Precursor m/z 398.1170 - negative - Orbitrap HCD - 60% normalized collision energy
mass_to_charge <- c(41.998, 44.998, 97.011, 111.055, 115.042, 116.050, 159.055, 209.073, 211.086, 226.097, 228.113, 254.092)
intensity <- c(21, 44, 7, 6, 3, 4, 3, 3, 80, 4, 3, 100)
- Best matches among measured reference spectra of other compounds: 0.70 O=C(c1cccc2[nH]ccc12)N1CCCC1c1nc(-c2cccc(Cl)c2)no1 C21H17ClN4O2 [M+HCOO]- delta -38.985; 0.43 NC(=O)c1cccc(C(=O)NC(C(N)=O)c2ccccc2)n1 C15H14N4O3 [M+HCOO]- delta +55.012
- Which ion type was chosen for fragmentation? [M+HCOO]-
- Neutral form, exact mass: 353.1198
- Empirical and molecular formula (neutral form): C19H19N3O2S
- Do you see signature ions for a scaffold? 41.998 = cyanate
- Which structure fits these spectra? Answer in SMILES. O=C(Cc1ccsc1)NC1CCN(C(=O)c2ccc3cc[nH]c3c2)C1
